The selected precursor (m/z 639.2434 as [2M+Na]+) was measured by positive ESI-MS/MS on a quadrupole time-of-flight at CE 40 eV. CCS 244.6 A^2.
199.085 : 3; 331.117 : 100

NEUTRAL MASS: 308.1273
FORMULA: C17H16N4O2
FRAGMENTS: 331.117 C17H16N4NaO2+
SMILES: CN(Cc1noc(C2CC2)n1)C(=O)c1ccc2ccccc2n1
NAME: N-[(5-cyclopropyl-1,2,4-oxadiazol-3-yl)methyl]-N-methylquinoline-2-carboxamide
